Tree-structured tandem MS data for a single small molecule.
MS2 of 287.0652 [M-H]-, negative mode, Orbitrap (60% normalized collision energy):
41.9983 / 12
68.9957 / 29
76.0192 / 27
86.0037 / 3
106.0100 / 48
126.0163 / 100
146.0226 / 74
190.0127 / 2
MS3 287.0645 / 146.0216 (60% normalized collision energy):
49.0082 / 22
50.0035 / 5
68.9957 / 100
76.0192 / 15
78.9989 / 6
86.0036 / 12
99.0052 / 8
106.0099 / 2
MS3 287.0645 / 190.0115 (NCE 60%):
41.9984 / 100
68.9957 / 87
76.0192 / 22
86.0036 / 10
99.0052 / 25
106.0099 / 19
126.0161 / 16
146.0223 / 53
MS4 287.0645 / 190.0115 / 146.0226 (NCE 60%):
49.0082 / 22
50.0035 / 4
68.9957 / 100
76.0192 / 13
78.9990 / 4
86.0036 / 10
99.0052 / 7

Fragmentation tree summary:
C12H10F3N2O3-, minus C6H7NO3 gives C6H3F3N-
{"formula": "C12H11F3N2O3", "smiles": "O=C(O)C1CCN(C(=O)c2ccc(C(F)(F)F)cn2)C1"}
